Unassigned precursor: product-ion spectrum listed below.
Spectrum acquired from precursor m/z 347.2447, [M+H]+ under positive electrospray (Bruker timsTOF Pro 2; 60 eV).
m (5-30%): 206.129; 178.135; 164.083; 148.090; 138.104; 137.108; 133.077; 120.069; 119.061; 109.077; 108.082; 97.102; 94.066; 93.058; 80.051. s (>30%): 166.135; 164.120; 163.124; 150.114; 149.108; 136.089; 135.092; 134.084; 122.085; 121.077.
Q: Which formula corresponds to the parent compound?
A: C19H30N4O2
Q: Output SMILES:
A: CCN(C)c1cc(CNC(=O)CNC(=O)CC2CCCCC2)ccn1
Q: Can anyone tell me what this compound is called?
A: 2-(2-cyclohexylacetamido)-N-({2-[ethyl(methyl)amino]pyridin-4-yl}methyl)acetamide
